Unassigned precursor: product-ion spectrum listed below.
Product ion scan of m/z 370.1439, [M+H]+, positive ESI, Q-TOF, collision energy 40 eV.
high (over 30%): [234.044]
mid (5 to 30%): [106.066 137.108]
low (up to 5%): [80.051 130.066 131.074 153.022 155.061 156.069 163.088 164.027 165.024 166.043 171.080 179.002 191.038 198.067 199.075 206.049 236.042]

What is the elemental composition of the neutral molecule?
C19H20ClN5O
Propose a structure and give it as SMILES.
Cc1cn(-c2ccccc2Cl)nc1NC(=O)N(C)C(C)c1ccccn1
